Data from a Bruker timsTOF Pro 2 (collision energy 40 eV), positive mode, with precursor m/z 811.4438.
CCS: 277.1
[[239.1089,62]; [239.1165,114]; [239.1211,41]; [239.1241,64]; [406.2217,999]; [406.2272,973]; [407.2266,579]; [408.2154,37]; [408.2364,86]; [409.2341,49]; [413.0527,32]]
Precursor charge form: [2M+H]+. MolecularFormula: C23H27N5O2. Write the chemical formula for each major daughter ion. 239.1165 C15H15N2O+. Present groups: amide; benzene ring; piperidine; pyrazole. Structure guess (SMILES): n1(-c2ccccc2)nc(C(=O)N2CCCC(c3nc(C)no3)C2)c2c1CCCCC2.
